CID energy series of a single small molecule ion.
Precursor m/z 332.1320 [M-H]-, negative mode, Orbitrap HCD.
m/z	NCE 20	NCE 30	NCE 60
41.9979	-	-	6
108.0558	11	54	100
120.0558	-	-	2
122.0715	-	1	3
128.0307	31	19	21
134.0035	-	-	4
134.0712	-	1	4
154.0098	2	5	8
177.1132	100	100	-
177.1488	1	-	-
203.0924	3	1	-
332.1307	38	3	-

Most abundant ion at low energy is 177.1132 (C9H13N4-); at high energy it is 108.0558 (C5H6N3-).
1. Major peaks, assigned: 177.1132 C9H13N4-; 128.0307 C6H4F2N-; 108.0558 C5H6N3-
2. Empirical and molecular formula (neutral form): C16H17F2N5O
3. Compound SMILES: Cc1ccc(N2CCN(C(=O)Nc3cc(F)cc(F)c3)CC2)nn1
4. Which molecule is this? N-(3,5-difluorophenyl)-4-(6-methylpyridazin-3-yl)piperazine-1-carboxamide
